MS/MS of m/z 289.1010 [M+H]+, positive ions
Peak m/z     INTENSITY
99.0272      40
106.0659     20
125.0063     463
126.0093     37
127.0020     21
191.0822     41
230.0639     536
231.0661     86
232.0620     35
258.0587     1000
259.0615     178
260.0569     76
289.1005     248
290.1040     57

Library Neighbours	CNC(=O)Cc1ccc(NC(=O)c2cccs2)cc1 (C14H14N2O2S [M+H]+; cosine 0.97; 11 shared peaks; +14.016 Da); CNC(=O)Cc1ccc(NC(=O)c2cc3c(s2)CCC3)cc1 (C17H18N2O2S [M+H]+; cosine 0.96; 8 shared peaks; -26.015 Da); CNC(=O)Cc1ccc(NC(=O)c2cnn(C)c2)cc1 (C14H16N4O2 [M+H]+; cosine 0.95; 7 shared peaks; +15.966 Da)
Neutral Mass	288.0932
Candidate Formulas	C10H19F2O5P (-0.3 ppm), C15H16N2O2S (+1.6 ppm), C12H17FN2O3S (-2.3 ppm), C9H18F2N2O4S (-6.3 ppm), C12H18Cl2N4 (+10.0 ppm); 44 CHNOPSFCl formulas within 10 ppm
Formula	C15H16N2O2S
Precursor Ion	C15H17N2O2S+
Groups	amide; benzene ring; thiophene
Smiles	CNC(=O)Cc1ccc(NC(=O)c2sccc2C)cc1
Name	3-methyl-N-{4-[(methylcarbamoyl)methyl]phenyl}thiophene-2-carboxamide
Instrument	Bruker timsTOF Pro 2
Collision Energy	20 eV
Ccs	173.5
